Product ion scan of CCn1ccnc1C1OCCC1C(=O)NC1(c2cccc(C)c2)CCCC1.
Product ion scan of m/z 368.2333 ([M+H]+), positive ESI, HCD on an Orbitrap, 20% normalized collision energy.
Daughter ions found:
[159.1166, 313]
[186.0658, 37]
[193.0968, 68]
[210.1236, 999]
[368.2320, 45]
